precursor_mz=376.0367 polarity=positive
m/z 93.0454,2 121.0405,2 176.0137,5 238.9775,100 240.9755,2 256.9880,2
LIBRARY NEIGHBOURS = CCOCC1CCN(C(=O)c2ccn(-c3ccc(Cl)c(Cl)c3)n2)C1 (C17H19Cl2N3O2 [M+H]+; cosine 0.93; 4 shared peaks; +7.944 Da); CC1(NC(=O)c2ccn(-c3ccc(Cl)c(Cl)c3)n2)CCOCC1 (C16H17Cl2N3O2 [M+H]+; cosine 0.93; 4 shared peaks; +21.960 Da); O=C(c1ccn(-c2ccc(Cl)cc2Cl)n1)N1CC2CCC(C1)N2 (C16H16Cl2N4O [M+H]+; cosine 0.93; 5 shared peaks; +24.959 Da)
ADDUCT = [M+H]+
FORMULA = C16H11Cl2N5O2
FRAGMENTS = 238.9775 C10H5Cl2N2O+
SMILES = NC(=O)c1cccc(NC(=O)c2ccn(-c3ccc(Cl)c(Cl)c3)n2)n1
INSTRUMENT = Bruker timsTOF Pro 2
COLLISION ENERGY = 40 eV
CCS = 191.2
